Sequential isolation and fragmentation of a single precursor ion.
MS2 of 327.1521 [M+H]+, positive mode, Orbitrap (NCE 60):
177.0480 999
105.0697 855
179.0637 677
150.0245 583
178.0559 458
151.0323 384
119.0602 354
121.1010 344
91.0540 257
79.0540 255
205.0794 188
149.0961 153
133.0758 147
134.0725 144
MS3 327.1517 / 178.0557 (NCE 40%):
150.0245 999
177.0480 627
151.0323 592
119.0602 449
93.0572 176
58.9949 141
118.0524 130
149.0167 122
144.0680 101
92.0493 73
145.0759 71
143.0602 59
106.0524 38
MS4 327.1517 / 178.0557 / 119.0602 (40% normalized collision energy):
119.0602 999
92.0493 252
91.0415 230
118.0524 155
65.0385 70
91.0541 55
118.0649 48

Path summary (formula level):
C19H23N2OS+, minus C10H13O gives C9H10N2S+, minus C2H3S gives C7H7N2+
Question: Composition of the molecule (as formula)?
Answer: C19H22N2OS
Question: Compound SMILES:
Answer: CCn1c(SCCOc2ccc(C)c(C)c2)nc2ccccc21
